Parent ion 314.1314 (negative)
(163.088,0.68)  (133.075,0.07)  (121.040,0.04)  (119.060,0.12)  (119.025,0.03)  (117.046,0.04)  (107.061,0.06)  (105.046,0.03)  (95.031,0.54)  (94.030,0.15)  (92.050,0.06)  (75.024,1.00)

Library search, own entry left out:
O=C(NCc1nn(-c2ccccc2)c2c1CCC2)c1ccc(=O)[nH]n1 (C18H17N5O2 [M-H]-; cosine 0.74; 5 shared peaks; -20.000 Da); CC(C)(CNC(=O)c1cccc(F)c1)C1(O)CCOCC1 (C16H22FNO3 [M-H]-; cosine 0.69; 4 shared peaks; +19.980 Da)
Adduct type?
[M-H]-
From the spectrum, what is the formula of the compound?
C17H18FN3O2
Inferred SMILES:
O=C(NCc1ccnc(N2CCOCC2)c1)c1cccc(F)c1
Instrument:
Bruker timsTOF Pro 2
CE:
60 eV
Collision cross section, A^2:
179.7
